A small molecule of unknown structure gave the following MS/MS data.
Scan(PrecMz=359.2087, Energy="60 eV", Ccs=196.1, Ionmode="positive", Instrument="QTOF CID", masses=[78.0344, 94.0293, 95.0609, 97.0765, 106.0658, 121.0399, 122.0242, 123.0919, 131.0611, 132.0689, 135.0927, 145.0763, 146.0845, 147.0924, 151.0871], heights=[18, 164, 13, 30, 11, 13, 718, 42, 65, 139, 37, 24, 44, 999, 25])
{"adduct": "[M+H]+", "formula": "C19H26N4O3", "smiles": "COC1CC(c2nc(C)c(C)[nH]2)N(C(=O)c2ccc(OC(C)C)nc2)C1"}
